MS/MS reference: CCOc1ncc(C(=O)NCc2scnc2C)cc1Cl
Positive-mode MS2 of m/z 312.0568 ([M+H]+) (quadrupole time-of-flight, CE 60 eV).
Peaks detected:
68.0494 3
72.9839 90
85.0105 18
95.0616 3
99.9950 24 C4H3ClN+
100.0219 34 C4H6NS+
102.0372 4
111.9947 4 C5H3ClN+
112.0218 30 C5H6NS+
113.0294 8 C5H7NS+
127.9902 93 C5H3ClNO+
155.9851 100 C6H3ClNO2+
CCS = 180.2
